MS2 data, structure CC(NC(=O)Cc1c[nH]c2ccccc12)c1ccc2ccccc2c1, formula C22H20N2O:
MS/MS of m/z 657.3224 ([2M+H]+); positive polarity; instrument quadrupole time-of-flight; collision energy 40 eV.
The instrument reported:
Mz = { 130.0654, 155.0863, 158.0600, 175.0873, 201.1050, 329.1645 };
intensity = { 21, 100, 3, 59, 3, 25 };
Collision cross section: 245.9
